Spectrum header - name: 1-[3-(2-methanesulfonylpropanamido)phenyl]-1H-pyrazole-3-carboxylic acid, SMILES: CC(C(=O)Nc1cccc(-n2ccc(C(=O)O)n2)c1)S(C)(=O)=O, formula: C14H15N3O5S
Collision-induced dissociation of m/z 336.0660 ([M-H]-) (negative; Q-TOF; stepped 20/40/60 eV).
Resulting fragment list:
dominant (>30%): 184.0517 [C10H6N3O-]
intermediate (5-30%): 78.9858 [CH3O2S-] / 107.0175 [C3H7O2S-] / 133.0411 / 212.0829 [C12H10N3O-] / 228.0415 [C11H6N3O3-] / 292.0769 [C13H14N3O3S-] / 336.0661 [C14H14N3O5S-]
minor (<5%): 91.9939 / 157.0409 [C9H5N2O-] / 158.0723 [C9H8N3-] / 197.0597
Collision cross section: 180.2
